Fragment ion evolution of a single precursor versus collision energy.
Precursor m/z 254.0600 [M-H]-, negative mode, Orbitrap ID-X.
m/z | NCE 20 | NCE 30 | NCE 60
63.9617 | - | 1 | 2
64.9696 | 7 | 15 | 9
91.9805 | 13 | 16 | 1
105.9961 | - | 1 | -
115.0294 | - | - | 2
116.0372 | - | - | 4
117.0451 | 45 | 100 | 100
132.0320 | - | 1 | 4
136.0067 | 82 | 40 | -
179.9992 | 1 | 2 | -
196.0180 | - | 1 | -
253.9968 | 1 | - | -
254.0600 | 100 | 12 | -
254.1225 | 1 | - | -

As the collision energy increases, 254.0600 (C10H12N3O3S-) gives way to 117.0451 (C7H5N2-) as the dominant ion.
- Chemical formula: C10H13N3O3S
- What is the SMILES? c12ncccc1c(S(=O)(=O)NCC(C)O)c[nH]2
